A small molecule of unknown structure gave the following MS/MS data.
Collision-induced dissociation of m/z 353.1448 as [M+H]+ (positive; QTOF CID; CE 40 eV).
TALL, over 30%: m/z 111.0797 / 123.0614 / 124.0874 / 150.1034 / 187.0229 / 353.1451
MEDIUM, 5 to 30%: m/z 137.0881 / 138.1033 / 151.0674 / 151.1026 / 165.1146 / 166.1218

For [M+H]+ the neutral molecule weighs 353.1448 - 1.0073 = 352.1375.
Filtering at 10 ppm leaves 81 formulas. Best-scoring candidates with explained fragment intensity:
C14H15F3N8 +1.0 ppm, 100%
C16H21FN4O2S +1.7 ppm, 100%
C11H16F4N8O -2.3 ppm, 100%
C21H18F2N2O -3.4 ppm, 100%
Both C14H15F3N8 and C16H21FN4O2S rationalize the MS/MS pattern to the same extent, and the correct formula is C16H21FN4O2S (+1.7 ppm, RDBE 8).
Here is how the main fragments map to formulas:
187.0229 C8H8FO2S+, loss of C8H14N4
124.0874 C6H10N3+, loss of C10H12FNO2S
123.0614 C8H8F+, loss of C8H14N4O2S
Here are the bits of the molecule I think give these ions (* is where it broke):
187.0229 *S(=O)(=O)c1cc(C)c(F)c(C)c1
123.0614 *c1cc(C)c(F)c(C)c1
With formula C16H21FN4O2S, the structure that explains the spectrum is CCc1nc2n(n1)CC(NS(=O)(=O)c1cc(C)c(F)c(C)c1)CC2.
